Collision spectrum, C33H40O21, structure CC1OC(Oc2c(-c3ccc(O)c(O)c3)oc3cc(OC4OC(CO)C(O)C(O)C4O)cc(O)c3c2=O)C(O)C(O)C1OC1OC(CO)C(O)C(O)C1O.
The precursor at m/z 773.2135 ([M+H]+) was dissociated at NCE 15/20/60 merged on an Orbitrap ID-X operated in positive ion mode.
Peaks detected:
(71.049,14%)
(83.049,37%)
(85.028,40%)
(111.044,30%)
(129.054,40%)
(145.049,13%)
(147.065,11%)
(177.054,18%)
(237.076,12%)
(255.086,14%)
(303.050,100%)
(465.102,89%)
